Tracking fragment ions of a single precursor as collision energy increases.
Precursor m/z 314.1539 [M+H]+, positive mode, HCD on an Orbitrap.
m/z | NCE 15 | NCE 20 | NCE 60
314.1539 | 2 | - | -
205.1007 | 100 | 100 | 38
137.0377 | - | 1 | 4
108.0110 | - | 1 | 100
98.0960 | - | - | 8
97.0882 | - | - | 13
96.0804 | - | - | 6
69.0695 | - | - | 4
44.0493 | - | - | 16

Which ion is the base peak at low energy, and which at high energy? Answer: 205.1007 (C8H17N2O2S+) and 108.0110 (C2H6NO2S+), respectively.
1. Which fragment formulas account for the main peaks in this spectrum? 205.1007 C8H17N2O2S+, 108.0110 C2H6NO2S+, 97.0882 C6H11N+, 44.0493 C2H6N+
2. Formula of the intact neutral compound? C14H23N3O3S
3. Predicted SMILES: Cc1cccnc1OCC1CCN(S(=O)(=O)N(C)C)CC1
